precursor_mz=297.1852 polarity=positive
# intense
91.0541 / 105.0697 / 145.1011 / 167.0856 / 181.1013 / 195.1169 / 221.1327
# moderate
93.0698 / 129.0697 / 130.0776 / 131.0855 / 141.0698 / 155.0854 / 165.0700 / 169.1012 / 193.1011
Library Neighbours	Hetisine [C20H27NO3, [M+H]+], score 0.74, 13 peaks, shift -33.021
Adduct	[M+H-2H2O]+
Neutral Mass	332.1988
Formula	C20H28O4
Instrument	Orbitrap ID-X
Collision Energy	60% (normalized)
